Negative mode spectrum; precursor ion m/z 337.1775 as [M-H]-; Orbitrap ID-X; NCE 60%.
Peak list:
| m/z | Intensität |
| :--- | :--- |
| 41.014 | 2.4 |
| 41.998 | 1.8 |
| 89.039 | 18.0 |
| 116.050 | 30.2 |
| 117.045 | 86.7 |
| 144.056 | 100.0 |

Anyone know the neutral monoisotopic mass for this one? 338.1855
Looking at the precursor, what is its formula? C18H21N6O-
Which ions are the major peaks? 144.056 C8H6N3-; 117.045 C7H5N2-
Suggest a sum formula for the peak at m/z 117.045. C7H5N2-
Fragment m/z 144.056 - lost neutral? C10H15N3O
Molecular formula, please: C18H22N6O
RDBE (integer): 11
Groups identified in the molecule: amide, benzene ring, pyrazole
Tentative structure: c1cccc(-c2cn(CCNC(=O)c3cc(C(C)C)nn3C)nn2)c1
